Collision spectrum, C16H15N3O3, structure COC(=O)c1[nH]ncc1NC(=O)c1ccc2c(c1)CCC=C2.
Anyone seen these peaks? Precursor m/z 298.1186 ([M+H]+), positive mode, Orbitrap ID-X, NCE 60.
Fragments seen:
| Peak m/z | intensity |
| ----- | ----- |
| 127.054 | 0.04 |
| 128.062 | 1.00 |
| 129.070 | 0.25 |
| 145.065 | 0.22 |
| 147.081 | 0.33 |
| 155.061 | 0.11 |
| 157.065 | 0.74 |
| 157.077 | 0.21 |
